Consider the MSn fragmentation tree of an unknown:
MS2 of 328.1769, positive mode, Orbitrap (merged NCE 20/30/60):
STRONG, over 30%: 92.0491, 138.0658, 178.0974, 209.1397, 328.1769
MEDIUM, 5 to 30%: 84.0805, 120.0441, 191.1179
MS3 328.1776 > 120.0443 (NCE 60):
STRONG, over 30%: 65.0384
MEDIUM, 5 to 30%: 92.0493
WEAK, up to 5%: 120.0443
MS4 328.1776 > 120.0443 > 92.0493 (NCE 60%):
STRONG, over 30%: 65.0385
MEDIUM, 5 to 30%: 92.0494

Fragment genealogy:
C17H22N5O2+ -(C10H16N4O)-> C7H6NO+ -(CO)-> C6H6N+
PRECURSOR_TYPE: [M+H]+
Top-ranked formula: C17H21N5O2
Suggested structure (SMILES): COc1nccnc1N1CCC(N(C)C(=O)Cc2cccnc2)C1
